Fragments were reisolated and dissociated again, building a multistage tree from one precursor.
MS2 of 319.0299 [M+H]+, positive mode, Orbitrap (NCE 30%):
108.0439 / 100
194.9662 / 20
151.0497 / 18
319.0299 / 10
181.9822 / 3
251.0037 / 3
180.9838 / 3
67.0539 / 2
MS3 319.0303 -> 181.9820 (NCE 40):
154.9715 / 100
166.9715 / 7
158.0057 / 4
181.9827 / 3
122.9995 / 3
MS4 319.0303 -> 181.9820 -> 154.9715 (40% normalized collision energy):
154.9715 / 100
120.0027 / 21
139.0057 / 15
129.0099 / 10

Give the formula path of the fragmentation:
C15H12ClN2O2S+ -(C7H7NO2)-> C8H5ClNS+ -(CHN)-> C7H4ClS+
Q: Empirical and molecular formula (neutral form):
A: C15H11ClN2O2S
Q: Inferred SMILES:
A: CC(=NNC(=O)c1sc2ccccc2c1Cl)c1ccco1
Q: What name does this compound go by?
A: 3-chloro-N'-[1-(2-furyl)ethylidene]-1-benzothiophene-2-carbohydrazide
